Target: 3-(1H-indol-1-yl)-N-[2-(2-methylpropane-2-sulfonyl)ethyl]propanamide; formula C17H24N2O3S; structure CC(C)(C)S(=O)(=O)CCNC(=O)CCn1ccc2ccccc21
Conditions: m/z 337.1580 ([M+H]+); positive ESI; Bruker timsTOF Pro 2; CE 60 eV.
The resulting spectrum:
m/z (Th): 130.066,117.058,133.076,103.055,118.065,144.081,77.039,100.076,128.050
Int.: 100,11,9,7,7,5,4,3,2
assignment: C9H8N+,C8H7N+,-,-,C8H8N+,C10H10N+,C6H5+,C5H10NO+,C9H6N+
CCS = 172.6
